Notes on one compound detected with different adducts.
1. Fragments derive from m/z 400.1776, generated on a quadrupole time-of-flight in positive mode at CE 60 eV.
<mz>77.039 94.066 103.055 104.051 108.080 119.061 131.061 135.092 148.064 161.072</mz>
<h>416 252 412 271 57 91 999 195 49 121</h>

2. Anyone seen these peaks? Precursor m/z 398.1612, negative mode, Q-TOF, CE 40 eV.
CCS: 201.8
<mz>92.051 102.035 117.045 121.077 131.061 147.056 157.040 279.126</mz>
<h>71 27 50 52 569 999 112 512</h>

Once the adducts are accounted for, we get 399.1703 from 400.1776 as [M+H]+, 399.1685 from 398.1612 as [M-H]-.
What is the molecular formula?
C23H21N5O2
What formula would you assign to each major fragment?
from the [M+H]+ precursor, 135.092 C8H11N2+, 131.061 C8H7N2+, 104.051 C7H6N+, 94.066 C6H8N+, 77.039 C6H5+
Elucidated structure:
Cc1ccc(NC(=O)Nc2ccccc2)cc1NC(=O)Cn1cc2ccccc2n1
